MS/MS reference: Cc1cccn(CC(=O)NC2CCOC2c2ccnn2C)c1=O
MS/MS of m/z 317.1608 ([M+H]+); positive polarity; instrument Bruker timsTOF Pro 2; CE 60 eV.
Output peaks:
150.056 2
122.060 22
94.066 23
92.050 100
78.035 3
65.039 2
Collision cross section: 171.6
